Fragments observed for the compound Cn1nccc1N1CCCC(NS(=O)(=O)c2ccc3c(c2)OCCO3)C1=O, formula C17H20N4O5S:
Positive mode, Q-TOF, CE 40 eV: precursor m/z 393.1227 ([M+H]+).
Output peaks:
intense (above 30% of base peak) | 150.1032; 135.0447
moderate (5-30%) | 393.1225; 199.0067; 194.1166; 193.1089; 183.0116; 110.0717
Collision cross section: 192.7
